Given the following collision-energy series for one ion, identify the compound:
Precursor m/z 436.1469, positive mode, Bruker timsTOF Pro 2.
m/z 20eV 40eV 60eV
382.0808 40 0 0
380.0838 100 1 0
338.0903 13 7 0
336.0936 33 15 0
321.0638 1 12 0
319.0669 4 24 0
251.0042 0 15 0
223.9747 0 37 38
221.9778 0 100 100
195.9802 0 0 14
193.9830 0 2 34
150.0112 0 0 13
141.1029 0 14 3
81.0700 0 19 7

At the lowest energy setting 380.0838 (C17H19ClN3O3S+) is the base peak; at the highest, 221.9778 (C10H5ClNOS+) is.
Precursor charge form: [M+H]+
Best-fit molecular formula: C21H26ClN3O3S
Structure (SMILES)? CC1CC(CNC(=O)OC(C)(C)C)CN1C(=O)c1csc(-c2ccc(Cl)cc2)n1
